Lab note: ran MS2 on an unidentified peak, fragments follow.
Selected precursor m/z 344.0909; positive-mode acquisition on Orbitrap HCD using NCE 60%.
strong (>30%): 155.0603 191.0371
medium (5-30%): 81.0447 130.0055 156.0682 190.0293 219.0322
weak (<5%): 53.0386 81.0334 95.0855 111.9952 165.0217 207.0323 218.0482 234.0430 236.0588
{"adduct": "[M+H]+", "formula": "C16H14ClN5O2", "smiles": "c1ccn(CC(=O)N2CCc3nc4ccc(Cl)cn4c(=O)c3C2)n1"}
